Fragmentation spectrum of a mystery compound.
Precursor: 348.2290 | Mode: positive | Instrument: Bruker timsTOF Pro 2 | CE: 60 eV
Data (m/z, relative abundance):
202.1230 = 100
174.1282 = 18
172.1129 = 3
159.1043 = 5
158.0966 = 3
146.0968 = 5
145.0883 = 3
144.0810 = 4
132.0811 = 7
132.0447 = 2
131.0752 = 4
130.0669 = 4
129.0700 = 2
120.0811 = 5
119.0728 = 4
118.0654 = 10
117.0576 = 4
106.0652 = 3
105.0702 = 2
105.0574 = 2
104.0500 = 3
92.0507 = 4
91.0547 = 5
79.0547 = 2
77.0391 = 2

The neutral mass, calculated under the [M+H]+ assumption, is 348.2290 - 1.0073 = 347.2217 Da.
Formula: C19H29N3O3, +2.4 ppm, RDBE 7 (one of 19 candidates at 10 ppm).
Product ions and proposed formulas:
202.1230 C13H16NO+, loss of C6H14N2O2
174.1282 C12H16N+, loss of C7H14N2O3
159.1043 C11H13N+, loss of C8H17N2O3
146.0968 C10H12N+, loss of C9H18N2O3
132.0811 C9H10N+, loss of C10H20N2O3
120.0811 C8H10N+, loss of C11H20N2O3
118.0654 C8H8N+, loss of C11H22N2O3
Taken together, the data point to O=C(NCC1(CO)COCCN1)c1ccc(N2CCCCCC2)cc1 (C19H29N3O3).
